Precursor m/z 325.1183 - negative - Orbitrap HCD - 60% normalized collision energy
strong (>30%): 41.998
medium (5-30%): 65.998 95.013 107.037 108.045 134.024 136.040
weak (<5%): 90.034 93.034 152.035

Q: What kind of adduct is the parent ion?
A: [M-H]-
Q: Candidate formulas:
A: C14H22F3O3P (-0.9 ppm), C8H20Cl2N10 (+1.9 ppm), C18H18N2O4 (-3.3 ppm); 28 CHNOPSFCl formulas within 5 ppm
Q: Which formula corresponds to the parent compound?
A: C18H18N2O4
Q: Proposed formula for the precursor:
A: C18H17N2O4-
Q: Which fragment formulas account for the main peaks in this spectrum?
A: 136.040 C7H6NO2-, 95.013 C5H3O2-, 41.998 CNO-
Q: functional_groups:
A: alcohol, urea, benzene ring
Q: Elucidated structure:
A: O=C(NCC1(O)CCc2ccccc21)Nc1ccc2c(c1)OCO2
